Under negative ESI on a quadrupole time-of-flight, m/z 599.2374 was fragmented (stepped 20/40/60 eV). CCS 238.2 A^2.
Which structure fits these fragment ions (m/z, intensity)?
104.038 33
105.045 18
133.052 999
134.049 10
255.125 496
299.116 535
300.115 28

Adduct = [2M-H]-
Neutral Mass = 300.1222
Formula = C15H16N4O3
Fragments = 299.116 C15H15N4O3-, 255.125 C14H15N4O-, 133.052 C6H5N4-
Smiles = O=C(O)C1(C(=O)Nc2ccc3[nH]nnc3c2)CC2(CCC2)C1
Name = 2-[(1H-1,2,3-benzotriazol-5-yl)carbamoyl]spiro[3.3]heptane-2-carboxylic acid
